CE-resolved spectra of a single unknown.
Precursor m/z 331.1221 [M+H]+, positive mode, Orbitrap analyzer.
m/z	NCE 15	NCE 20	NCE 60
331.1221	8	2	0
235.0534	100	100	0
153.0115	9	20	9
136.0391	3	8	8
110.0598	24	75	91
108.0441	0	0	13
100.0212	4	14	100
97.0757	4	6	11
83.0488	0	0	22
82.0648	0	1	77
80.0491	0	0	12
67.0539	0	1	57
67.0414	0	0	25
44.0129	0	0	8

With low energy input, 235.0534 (C11H11N2O2S+) is the prominent product ion; with high energy input, 100.0212 (C4H6NS+) is.
Peak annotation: 235.0534 C11H11N2O2S+, 153.0115 C6H5N2OS+, 110.0598 C6H8NO+, 108.0441 C6H6NO+, 100.0212 C4H6NS+, 97.0757 C5H9N2+, 83.0488 C5H7O+, 82.0648 C5H8N+
Which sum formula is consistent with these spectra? C16H18N4O2S
Which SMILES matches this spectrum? Cc1cc(C)n(C(CNC(=O)Nc2cccs2)c2ccco2)n1
